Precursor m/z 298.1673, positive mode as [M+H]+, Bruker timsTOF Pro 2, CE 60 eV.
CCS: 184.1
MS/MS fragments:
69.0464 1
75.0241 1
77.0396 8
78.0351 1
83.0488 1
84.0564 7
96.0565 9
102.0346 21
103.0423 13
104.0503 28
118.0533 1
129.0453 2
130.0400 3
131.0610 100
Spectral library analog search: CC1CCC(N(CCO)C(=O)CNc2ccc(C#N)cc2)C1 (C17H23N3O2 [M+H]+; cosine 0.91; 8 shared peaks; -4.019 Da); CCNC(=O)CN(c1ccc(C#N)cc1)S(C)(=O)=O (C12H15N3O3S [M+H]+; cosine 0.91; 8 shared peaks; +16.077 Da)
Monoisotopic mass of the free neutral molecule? 297.1590
Composition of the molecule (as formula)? C16H19N5O
Peak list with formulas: 131.0610 C8H7N2+, 104.0503 C7H6N+, 102.0346 C7H4N+
SMILES: CC(C)(C)n1cc(NC(=O)CNc2ccc(C#N)cc2)cn1
